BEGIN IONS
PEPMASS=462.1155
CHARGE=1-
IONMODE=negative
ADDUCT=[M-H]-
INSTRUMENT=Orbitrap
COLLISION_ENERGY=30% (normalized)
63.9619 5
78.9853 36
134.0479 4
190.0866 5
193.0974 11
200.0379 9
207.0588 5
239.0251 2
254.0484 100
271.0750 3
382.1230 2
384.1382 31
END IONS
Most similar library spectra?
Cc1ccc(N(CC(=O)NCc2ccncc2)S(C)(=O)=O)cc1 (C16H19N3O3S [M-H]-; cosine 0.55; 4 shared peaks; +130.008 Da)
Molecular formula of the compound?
C21H25N3O5S2
Which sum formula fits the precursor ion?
C21H24N3O5S2-
Q: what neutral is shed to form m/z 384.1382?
CH2O2S
Give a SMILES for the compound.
COc1ccc(N(C(C)C(=O)NN=Cc2ccc(OC3CSC3)cc2)S(C)(=O)=O)cc1
